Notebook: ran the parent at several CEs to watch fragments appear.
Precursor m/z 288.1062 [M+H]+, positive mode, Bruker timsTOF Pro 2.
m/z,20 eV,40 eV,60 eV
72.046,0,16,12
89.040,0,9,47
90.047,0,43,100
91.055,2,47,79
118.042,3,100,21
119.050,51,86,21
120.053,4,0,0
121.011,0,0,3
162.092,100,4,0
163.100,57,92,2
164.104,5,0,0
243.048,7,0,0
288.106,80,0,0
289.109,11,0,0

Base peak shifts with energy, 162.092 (C10H12NO+) first, then 90.047 (C7H6+) at the top of the ramp.
Question: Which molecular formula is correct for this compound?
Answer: C16H17NO2S
Question: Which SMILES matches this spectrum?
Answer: S(Cc1cccc(C(=O)N(C)C)c1)c1ccc(O)cc1
